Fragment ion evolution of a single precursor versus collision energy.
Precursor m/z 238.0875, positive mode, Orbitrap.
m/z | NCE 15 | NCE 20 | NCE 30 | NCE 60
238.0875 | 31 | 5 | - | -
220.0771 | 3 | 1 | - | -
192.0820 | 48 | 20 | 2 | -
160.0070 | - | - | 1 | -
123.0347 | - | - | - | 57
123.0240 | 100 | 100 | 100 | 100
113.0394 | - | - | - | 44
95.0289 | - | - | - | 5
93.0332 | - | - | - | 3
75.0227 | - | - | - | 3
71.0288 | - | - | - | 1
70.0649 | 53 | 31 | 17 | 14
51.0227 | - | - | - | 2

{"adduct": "[M+H]+", "fragments": "192.0820 C11H11FNO+, 123.0240 C7H4FO+, 70.0649 C4H8N+", "formula": "C12H12FNO3", "smiles": "O=C(O)C1CCCN1C(=O)c1ccc(F)cc1"}
